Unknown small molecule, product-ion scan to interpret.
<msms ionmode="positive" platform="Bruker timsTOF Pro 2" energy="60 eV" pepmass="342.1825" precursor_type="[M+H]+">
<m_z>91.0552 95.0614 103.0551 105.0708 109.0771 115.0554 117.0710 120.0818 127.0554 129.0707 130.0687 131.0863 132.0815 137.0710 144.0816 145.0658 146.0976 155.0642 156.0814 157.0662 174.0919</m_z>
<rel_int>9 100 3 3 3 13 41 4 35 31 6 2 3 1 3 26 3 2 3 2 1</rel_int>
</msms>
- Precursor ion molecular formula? C19H24N3O3+
- Determine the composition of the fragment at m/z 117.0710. C9H9+
- Which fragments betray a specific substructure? 91.0552 = benzyl/tropylium
- Molecular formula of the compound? C19H23N3O3
- Calculate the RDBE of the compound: 10
- Inferred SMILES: COC(=O)C1CN(C(=O)CCc2cnn(C)c2)CC1c1ccccc1
